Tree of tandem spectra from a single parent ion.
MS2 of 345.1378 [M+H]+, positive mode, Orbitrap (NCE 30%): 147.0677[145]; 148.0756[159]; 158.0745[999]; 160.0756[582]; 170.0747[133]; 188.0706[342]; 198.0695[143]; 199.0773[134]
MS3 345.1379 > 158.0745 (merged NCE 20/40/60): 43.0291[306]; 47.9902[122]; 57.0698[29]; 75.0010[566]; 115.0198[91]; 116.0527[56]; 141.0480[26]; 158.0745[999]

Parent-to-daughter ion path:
C17H21N4O2S+ -(C11H9NO2)-> C6H12N3S+
Question: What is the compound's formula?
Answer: C17H20N4O2S
Question: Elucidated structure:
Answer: CC(C)Cc1nnc(NC(=O)COc2cccc3c2ccn3C)s1
